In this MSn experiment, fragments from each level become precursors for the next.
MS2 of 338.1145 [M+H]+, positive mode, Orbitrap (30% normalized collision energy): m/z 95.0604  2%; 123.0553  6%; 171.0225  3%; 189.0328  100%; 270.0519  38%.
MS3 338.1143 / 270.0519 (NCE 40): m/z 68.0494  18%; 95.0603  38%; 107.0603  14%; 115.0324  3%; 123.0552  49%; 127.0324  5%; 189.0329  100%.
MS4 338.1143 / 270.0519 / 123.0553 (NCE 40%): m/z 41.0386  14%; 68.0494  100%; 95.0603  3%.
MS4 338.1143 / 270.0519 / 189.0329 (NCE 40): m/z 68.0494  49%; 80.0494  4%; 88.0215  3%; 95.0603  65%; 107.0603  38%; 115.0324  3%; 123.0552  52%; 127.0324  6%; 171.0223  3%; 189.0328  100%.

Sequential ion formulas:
C13H19F3N3O2S+, minus C5H8 gives C8H11F3N3O2S+
Provide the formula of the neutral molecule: C13H18F3N3O2S. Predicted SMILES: c12ncc(S(=O)(=O)N(CC(F)(F)F)C3CCCC3)n1CCC2.
